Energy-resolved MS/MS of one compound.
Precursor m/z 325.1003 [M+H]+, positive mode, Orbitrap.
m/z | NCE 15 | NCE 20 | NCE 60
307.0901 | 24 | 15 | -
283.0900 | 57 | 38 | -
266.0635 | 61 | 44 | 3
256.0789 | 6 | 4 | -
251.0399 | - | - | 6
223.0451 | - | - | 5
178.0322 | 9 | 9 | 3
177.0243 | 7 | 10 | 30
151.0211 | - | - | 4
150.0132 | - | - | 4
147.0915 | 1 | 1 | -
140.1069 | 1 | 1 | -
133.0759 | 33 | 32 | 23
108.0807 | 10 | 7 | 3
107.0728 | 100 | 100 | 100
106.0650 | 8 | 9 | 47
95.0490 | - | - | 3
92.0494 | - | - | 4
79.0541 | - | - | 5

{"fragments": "307.0901 C18H15N2OS+; 283.0900 C16H15N2OS+; 266.0635 C16H12NOS+; 177.0243 C9H7NOS+; 133.0759 C8H9N2+; 107.0728 C7H9N+; 106.0650 C7H8N+", "formula": "C18H16N2O2S", "smiles": "CC(=O)Oc1c(C=NN(C)c2ccccc2)sc2ccccc12"}
